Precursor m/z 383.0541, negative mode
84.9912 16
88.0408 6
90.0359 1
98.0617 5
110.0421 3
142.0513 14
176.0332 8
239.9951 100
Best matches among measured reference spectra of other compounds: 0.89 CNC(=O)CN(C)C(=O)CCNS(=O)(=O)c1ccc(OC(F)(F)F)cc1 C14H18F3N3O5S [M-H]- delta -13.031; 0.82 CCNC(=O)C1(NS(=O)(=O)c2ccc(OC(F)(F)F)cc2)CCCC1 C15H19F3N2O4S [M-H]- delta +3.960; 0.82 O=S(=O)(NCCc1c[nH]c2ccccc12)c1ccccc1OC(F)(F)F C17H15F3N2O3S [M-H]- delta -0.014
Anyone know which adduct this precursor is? [M-H]-
Which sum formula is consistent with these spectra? C13H15F3N2O6S
Compound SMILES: CC(NC(=O)CCNS(=O)(=O)c1ccc(OC(F)(F)F)cc1)C(=O)O
Common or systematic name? (2S)-2-{3-[4-(trifluoromethoxy)benzenesulfonamido]propanamido}propanoic acid
Instrument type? Bruker timsTOF Pro 2
Energy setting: 40 eV
Collision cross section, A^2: 178.7
